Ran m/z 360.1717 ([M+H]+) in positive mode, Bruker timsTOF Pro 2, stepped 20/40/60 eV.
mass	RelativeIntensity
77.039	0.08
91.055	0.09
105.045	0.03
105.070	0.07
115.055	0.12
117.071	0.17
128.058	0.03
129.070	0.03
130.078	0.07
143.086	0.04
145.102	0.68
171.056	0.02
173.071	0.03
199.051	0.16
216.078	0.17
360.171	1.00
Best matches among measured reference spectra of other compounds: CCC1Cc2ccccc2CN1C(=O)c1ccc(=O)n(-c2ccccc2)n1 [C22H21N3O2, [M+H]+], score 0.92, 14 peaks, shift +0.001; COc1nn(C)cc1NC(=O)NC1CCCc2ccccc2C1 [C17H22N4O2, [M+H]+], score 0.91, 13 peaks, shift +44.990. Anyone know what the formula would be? C22H21N3O2. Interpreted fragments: 216.078 C11H10N3O2+, 145.102 C11H13+, 117.071 C9H9+. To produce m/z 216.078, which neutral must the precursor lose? C11H12. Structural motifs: amide, benzene ring. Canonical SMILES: CC1(C)CC(NC(=O)c2ccc(=O)n(-c3ccccc3)n2)c2ccccc21.
